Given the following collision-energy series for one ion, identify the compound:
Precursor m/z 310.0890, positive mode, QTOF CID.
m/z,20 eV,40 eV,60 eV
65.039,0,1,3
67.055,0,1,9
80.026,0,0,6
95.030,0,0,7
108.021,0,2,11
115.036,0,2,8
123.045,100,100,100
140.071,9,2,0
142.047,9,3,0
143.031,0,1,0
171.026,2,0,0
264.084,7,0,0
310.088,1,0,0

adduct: [M+H]+
fragments: 108.021 C6H4O2+
formula: C15H13F2NO4
smiles: CCc1ccc(C(=O)NC(C(=O)O)c2ccc(F)c(F)c2)o1
name: 2-(3,4-difluorophenyl)-2-[(5-ethylfuran-2-yl)formamido]acetic acid
